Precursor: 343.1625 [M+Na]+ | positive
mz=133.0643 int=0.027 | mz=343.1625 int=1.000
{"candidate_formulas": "C17H24N2O4 (-1.0 ppm), C12H25ClN6O2 (+1.6 ppm), C17H30ClFS (-2.5 ppm), C8H23F3N8S (+4.5 ppm), C10H21F5N6 (-4.7 ppm); 13 CHNOPSFCl formulas within 5 ppm", "formula": "C17H24N2O4", "smiles": "C1(CN(C)C(=O)C2CCN(C(=O)c3ccoc3)CC2)CCCO1", "instrument": "Orbitrap ID-X", "collision_energy": "stepped or merged NCE 20/45/60"}
